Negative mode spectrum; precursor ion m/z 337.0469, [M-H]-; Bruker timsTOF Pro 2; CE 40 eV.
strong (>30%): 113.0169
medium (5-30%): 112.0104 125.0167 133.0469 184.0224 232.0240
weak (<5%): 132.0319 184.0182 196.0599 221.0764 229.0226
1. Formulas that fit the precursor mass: C15H12F2N2O3S (+1.5 ppm), C12H10F4N2O5 (+4.7 ppm), C8H9F3N8O2S (+6.1 ppm), C16H19O2PS2 (-6.6 ppm); 127 CHNOPSFCl formulas within 10 ppm
2. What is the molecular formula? C15H12F2N2O3S
3. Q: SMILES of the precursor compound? O=C(O)c1csc(CNC(=O)C2CC2c2c(F)cccc2F)n1
4. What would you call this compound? 2-({[2-(2,6-difluorophenyl)cyclopropyl]formamido}methyl)-1,3-thiazole-4-carboxylic acid
